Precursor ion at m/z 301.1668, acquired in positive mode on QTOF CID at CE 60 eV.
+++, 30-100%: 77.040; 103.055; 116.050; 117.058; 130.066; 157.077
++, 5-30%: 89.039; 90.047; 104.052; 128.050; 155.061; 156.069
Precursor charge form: [M+H]+
Composition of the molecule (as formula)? C16H20N4O2
Which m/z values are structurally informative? 77.040 = phenyl
Structure, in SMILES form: CC1OCCN(Cc2ccn(-c3ccccc3)n2)C1C(N)=O
